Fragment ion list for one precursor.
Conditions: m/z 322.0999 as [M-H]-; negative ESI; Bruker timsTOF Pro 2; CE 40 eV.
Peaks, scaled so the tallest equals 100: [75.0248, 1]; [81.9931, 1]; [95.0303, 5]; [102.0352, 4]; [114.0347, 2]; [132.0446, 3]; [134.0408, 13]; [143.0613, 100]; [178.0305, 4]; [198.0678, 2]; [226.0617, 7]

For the [M-H]- case the neutral comes to 322.0999 + 1.0073 = 323.1072 Da.
formula_candidates=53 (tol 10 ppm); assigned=C18H14FN3O2; error=+0.5 ppm; rdbe=13
Identify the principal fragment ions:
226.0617 C12H8N3O2-, loss of C6H5F
178.0305 C9H5FNO2-, loss of C9H8N2
143.0613 C9H7N2-, loss of C9H6FNO2
134.0408 C8H5FN-, loss of C10H8N2O2
102.0352 C7H4N-, loss of C11H9FN2O2
95.0303 C6H4F-, loss of C12H9N3O2
Taken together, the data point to O=C(CNC(=O)c1ccccc1F)Nc1ccc2ncccc2c1 (C18H14FN3O2).
